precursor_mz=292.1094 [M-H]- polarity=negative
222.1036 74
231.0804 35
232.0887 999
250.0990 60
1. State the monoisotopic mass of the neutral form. 293.1164
2. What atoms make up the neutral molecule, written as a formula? C17H15N3O2
3. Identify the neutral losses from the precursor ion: C2H2O (ketene) to 250.0990
4. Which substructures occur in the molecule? amide; benzene ring
5. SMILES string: CC(=O)Nc1c(C)cccc1-c1nc2ccccc2nc1O
6. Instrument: Bruker timsTOF Pro 2
7. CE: 40 eV
8. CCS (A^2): 171.4
